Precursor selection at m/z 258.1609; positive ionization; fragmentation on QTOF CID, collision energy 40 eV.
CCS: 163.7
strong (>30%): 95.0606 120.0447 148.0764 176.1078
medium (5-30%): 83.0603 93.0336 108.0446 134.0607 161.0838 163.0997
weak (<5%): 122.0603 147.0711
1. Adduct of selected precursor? [M+H]+
2. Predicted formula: C15H19N3O
3. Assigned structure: Cn1nccc1CN1CC(C)(C)Oc2ccccc21
